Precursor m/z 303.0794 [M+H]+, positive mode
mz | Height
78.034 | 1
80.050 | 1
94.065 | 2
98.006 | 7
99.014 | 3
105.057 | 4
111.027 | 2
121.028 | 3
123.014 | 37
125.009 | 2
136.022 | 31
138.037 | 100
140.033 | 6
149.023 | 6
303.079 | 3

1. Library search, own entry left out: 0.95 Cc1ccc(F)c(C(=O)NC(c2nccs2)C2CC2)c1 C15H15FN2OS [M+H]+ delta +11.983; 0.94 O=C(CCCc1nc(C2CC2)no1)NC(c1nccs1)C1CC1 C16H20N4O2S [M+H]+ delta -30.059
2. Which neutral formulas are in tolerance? C15H14N2O3S (-1.3 ppm), C7H16ClFN6O2S (-2.2 ppm), C16H15O4P (+4.4 ppm), C11H10N8OS (+7.6 ppm); 59 CHNOPSFCl formulas within 10 ppm
3. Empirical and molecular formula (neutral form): C15H14N2O3S
4. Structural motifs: carboxylic acid, amide, benzene ring, thiazole
5. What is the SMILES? O=C(O)c1cccc(C(=O)NC(c2nccs2)C2CC2)c1
6. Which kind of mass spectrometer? Bruker timsTOF Pro 2
7. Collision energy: 20/40/60 eV combined
8. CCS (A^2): 170.8
